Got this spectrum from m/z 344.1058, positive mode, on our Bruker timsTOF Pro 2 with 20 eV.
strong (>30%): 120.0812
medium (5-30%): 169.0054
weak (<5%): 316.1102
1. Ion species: [M+H-NH3]+
2. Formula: C19H21ClN2O3
3. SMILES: CCOc1c(Cl)cccc1CC(=O)NC(C)(C(N)=O)c1ccccc1
